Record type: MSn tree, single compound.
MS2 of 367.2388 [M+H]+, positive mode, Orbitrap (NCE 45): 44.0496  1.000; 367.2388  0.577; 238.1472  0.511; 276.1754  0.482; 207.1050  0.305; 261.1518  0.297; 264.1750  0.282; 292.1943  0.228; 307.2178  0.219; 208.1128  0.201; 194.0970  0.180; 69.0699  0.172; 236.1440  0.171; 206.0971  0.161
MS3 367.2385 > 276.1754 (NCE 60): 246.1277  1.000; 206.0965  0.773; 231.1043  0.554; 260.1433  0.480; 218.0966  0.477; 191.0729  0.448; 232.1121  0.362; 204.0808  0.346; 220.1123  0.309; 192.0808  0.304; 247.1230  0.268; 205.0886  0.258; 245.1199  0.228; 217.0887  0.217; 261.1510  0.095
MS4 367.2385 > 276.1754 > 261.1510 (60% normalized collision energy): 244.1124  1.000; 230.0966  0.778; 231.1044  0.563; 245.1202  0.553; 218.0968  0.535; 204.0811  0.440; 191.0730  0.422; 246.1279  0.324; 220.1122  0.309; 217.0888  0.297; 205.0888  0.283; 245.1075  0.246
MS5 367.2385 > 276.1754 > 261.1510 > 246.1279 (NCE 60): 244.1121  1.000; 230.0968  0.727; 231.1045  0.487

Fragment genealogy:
C23H31N2O2+ -(C3H9NO2)-> C20H22N+ -(CH3)-> C19H19N+ -(CH3)-> C18H16N+
Formula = C23H30N2O2
Name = Fumigaclavine C
Smiles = C=CC(C)(C)c1[nH]c2cccc3c2c1CC1C3C(OC(C)=O)C(C)CN1C
Reported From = Aspergillus fumigatus, Aspergillus sydowii
